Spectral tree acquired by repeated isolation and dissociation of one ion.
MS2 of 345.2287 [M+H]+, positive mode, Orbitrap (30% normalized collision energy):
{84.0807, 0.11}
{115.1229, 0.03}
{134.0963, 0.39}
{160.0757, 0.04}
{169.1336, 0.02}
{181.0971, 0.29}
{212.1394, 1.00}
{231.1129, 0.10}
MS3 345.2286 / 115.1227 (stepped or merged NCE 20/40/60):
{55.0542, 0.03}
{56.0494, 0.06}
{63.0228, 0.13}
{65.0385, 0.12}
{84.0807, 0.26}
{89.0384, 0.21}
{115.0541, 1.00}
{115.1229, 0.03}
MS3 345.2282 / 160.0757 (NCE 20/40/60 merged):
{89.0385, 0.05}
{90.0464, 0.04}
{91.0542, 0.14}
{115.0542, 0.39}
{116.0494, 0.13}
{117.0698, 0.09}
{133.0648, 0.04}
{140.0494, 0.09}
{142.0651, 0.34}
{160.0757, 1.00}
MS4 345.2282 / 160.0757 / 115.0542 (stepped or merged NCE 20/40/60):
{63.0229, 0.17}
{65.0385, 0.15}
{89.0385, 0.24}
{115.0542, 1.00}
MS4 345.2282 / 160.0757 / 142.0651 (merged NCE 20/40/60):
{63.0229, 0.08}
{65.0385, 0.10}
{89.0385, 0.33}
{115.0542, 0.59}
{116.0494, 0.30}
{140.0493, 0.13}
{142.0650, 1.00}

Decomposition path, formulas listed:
C19H29N4O2+, minus C13H14N2O2 gives C6H15N2+
C19H29N4O2+, minus C9H19N3O gives C10H10NO+, minus CH3NO gives C9H7+
C19H29N4O2+, minus C9H19N3O gives C10H10NO+, minus H2O gives C10H8N+
Formula	C19H28N4O2
Smiles	CNC1CCCN(C(=O)CCNC(=O)N2CCc3ccccc3C2)C1
